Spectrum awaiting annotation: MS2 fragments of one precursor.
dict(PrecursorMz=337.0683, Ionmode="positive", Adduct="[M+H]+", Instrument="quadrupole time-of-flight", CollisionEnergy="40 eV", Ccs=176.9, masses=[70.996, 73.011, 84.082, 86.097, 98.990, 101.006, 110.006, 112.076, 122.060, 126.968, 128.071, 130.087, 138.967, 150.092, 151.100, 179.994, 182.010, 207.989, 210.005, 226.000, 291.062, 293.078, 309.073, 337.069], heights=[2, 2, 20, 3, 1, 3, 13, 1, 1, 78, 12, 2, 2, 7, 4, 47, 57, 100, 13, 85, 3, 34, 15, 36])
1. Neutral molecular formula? C15H16N2O3S2
2. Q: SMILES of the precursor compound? Cc1nc(-c2cccs2)sc1C(=O)N1CCCCC1C(=O)O
